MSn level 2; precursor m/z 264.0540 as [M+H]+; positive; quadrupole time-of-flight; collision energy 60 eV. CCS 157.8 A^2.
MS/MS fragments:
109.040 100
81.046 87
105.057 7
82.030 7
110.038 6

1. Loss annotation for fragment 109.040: C7H6ClNO
2. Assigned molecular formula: C12H10ClN3O2
3. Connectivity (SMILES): O=C(Cn1ncccc1=O)Nc1cccc(Cl)c1
